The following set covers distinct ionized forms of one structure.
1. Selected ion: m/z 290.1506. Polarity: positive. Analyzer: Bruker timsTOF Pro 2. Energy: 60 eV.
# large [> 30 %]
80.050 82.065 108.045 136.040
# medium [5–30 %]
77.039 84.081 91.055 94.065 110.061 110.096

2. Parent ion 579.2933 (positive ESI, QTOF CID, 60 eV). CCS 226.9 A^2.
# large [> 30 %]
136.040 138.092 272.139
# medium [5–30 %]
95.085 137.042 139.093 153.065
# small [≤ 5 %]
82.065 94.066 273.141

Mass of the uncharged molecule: 289.1433 from 290.1506 as [M+H]+, 289.1430 from 579.2933 as [2M+H]+.
Q: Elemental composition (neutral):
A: C15H19N3O3
Q: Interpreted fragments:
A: from the [2M+H]+ precursor, 138.092 C8H12NO+; 136.040 C7H6NO2+; 95.085 C7H11+; 94.066 C6H8N+; 82.065 C5H8N+
Q: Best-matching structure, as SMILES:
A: c1cc(C)[nH]c(=O)c1C(=O)NC1CCC(=O)NC12CCC2
